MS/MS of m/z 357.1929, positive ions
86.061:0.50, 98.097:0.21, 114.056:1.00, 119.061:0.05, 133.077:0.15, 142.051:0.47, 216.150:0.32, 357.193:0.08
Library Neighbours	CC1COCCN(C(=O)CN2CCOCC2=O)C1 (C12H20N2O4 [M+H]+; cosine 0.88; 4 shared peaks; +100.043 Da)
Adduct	[M+H]+
Candidate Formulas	C14H27F3N4OS (-0.4 ppm), C19H24N4O3 (+2.2 ppm), C17H21FN8 (-4.8 ppm), C12H21FN10O2 (+6.5 ppm), C24H24N2O (-9.1 ppm); 50 CHNOPSFCl formulas within 10 ppm
Formula	C19H24N4O3
Precursor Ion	C19H25N4O3+
Groups	amide; lactam; benzene ring; piperidine; morpholine; imidazole
Smiles	O=C1COCCN1CC(=O)N1CCCC(Cn2cnc3ccccc32)C1
Instrument	Bruker timsTOF Pro 2
Collision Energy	40 eV
Ccs	178.2
